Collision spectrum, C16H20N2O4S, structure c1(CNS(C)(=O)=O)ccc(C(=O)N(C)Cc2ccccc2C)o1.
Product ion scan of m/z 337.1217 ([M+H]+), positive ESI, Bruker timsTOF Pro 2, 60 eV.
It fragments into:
105.0707	999	C8H9+
79.0546	283	C6H7+
77.0388	283	C6H5+
103.0547	217	C8H7+
122.0245	57	C6H4NO2+
81.0359	28
94.0298	25	C5H4NO+
CCS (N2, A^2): 175.2
